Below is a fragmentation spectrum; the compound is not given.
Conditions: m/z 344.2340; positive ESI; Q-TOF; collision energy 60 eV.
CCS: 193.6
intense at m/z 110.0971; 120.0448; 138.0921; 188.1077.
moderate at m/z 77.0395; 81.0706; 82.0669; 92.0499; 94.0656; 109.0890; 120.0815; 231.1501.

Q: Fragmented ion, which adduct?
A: [M+H]+
Q: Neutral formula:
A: C20H29N3O2
Q: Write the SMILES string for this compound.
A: CC(C(=O)NC1CCCC1)N1CCC(C(=O)Nc2ccccc2)CC1
